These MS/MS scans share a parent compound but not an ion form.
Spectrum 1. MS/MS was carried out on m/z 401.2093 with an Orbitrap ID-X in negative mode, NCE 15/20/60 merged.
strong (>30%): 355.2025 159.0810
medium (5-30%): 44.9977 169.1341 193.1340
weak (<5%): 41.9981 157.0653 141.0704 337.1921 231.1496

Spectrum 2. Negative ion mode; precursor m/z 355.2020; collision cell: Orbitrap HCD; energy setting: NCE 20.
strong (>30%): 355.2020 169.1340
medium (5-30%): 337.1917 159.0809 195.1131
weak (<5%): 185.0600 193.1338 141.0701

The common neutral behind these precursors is 356.2111 from 401.2093 as [M+HCOO]-; 356.2093 from 355.2020 as [M-H]-.
Question: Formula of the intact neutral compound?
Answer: C21H28N2O3
Question: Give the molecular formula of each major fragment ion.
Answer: from the [M-H]- precursor, 337.1917 C21H25N2O2-, 195.1131 C10H15N2O2-, 185.0600 C12H9O2-, 169.1340 C9H17N2O-, 159.0809 C11H11O-
Question: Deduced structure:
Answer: CC1(C)CCC(NC(=O)C2CC23CCOc2ccccc23)(C(N)=O)CC1
